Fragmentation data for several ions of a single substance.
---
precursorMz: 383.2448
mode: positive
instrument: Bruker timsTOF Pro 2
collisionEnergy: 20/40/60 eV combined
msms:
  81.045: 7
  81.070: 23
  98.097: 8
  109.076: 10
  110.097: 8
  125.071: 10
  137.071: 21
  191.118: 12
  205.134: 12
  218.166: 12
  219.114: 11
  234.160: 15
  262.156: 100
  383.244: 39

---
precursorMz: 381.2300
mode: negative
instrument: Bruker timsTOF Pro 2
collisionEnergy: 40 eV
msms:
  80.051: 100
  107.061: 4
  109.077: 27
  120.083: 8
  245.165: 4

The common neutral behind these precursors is 382.2375 from 383.2448 as [M+H]+, 382.2373 from 381.2300 as [M-H]-.
{"formula": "C22H30N4O2", "fragments": "from the [M+H]+ precursor, 262.156 C14H20N3O2+, 234.160 C13H20N3O+, 191.118 C11H15N2O+, 137.071 C7H9N2O+, 81.070 C6H9+", "smiles": "Cc1ccc(NC(=O)C2(CNC(=O)C3(C#N)CCCNC3)CCCC2)cc1C"}
